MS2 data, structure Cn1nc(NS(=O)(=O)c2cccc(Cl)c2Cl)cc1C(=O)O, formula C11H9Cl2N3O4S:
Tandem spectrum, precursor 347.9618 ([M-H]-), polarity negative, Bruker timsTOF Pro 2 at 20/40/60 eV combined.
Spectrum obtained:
m/z;Intensität;Zuordnung
77.965;0.11;NO2S-
159.972;0.11;
223.935;1.00;C6H4Cl2NO2S-
224.987;0.02;
248.930;0.08;
303.972;0.20;C10H8Cl2N3O2S-
347.961;0.04;C11H8Cl2N3O4S-
CCS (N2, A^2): 182.1
